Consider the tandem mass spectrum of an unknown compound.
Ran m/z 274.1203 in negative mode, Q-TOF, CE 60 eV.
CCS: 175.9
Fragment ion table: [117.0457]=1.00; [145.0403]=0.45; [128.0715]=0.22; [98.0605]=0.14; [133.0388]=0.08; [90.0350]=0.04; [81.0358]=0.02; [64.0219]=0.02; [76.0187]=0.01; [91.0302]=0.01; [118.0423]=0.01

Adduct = [M-H]-
Neutral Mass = 275.1270
Precursor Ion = C14H16N3O3-
Fragments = 145.0403 C8H5N2O-; 128.0715 C6H10NO2-; 117.0457 C7H5N2-
Formula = C14H17N3O3
Rdbe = 8
Groups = amide, benzene ring, imidazole
Smiles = O=C(NCc1ccc2[nH]c(=O)[nH]c2c1)C1CCCOC1
Name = N-[(2-oxo-2,3-dihydro-1H-1,3-benzodiazol-5-yl)methyl]oxane-3-carboxamide
